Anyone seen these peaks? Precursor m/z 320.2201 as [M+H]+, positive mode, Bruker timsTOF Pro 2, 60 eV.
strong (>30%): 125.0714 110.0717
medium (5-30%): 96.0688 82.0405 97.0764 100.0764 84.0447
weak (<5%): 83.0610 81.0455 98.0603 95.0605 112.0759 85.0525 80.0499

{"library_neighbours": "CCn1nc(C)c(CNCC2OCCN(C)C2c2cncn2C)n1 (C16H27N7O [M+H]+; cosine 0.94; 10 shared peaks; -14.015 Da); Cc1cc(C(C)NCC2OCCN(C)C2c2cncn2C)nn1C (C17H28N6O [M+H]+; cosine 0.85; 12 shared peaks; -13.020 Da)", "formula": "C15H25N7O", "fragments": "125.0714 C6H9N2O+, 110.0717 C5H8N3+, 100.0764 C5H10NO+, 97.0764 C5H9N2+, 96.0688 C5H8N2+, 84.0447 C4H6NO+, 83.0610 C4H7N2+, 82.0405 C3H4N3+", "smiles": "CCn1ncc(CNCC2OCCN(C)C2c2cncn2C)n1"}
